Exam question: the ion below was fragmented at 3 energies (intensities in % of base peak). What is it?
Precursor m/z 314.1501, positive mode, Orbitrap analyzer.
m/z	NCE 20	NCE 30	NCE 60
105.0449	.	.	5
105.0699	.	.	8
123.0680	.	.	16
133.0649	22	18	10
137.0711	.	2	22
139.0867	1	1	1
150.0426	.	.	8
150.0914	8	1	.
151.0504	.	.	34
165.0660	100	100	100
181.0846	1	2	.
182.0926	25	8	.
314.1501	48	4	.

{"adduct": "[M+H]+", "fragments": "182.0926 C8H12N3O2+, 165.0660 C8H9N2O2+, 151.0504 C7H7N2O2+, 137.0711 C7H9N2O+, 133.0649 C9H9O+, 123.0680 C7H9NO+", "formula": "C17H19N3O3", "smiles": "COc1cc(CNC(=O)NC2c3ccccc3CC2O)ccn1"}
